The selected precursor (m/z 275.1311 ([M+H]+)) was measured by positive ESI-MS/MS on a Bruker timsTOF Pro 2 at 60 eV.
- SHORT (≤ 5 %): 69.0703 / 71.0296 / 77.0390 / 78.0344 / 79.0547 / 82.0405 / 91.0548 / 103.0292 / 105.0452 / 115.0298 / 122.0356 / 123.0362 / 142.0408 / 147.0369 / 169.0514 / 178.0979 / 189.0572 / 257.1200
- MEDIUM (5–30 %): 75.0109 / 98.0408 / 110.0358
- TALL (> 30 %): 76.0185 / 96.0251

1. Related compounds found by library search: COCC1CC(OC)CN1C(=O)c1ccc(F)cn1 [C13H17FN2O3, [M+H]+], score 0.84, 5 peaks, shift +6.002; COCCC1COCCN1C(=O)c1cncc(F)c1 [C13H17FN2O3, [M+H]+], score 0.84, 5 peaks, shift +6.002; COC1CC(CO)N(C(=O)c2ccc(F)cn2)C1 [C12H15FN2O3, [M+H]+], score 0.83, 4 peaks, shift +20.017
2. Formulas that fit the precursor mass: C16H19ClN2 (+0.5 ppm), C14H15FN4O (+3.0 ppm), C11H21F3O2S (+8.7 ppm), C11H19FN4OS (-9.3 ppm); 21 CHNOPSFCl formulas within 10 ppm
3. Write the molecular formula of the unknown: C14H15FN4O
4. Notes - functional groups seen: amide; pyridine; pyrazole; aryl fluoride
5. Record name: N-(5-cyclopentyl-1H-pyrazol-3-yl)-3-fluoropyridine-2-carboxamide
6. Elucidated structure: [nH]1nc(NC(=O)c2ncccc2F)cc1C1CCCC1
